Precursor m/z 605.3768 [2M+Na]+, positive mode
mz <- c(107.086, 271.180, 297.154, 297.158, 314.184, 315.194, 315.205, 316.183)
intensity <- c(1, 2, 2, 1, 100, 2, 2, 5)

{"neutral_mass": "291.1947", "formula": "C16H25N3O2", "fragments": "314.184 C16H25N3NaO2+", "groups": "amide, urea, benzene ring", "smiles": "CC(CNC(=O)C(NC(N)=O)C(C)CC)c1ccccc1", "instrument": "Bruker timsTOF Pro 2", "collision_energy": "20/40/60 eV combined", "ccs": "248.4"}
